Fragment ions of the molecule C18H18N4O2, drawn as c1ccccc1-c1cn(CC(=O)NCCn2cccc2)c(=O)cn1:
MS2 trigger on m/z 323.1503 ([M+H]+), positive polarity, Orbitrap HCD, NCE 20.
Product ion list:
185.071 (9, C11H9N2O+), 213.066 (100, C12H9N2O2+), 305.140 (18, C18H17N4O+), 323.151 (3, C18H19N4O2+)
